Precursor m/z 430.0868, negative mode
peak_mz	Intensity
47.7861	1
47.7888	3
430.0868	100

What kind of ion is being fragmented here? [M-H]-. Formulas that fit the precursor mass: C12H22N3O12P (-0.1 ppm), C23H17N3O4S (+0.2 ppm), C15H27ClNO7PS (+1.5 ppm), C12H25ClF3N3O4S2 (+3.2 ppm), C15H16ClF2N7O4 (+4.7 ppm); 128 CHNOPSFCl formulas within 5 ppm. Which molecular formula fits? C23H17N3O4S. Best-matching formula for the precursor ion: C23H16N3O4S-. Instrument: Orbitrap ID-X. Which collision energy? NCE 20%.
